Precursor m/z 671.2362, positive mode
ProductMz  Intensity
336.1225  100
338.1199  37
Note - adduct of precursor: [2M+H]+
Molecular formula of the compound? C15H18ClN5O2
Double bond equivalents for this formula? 9
MS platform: Bruker timsTOF Pro 2
CE: 20 eV
CCS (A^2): 241.3
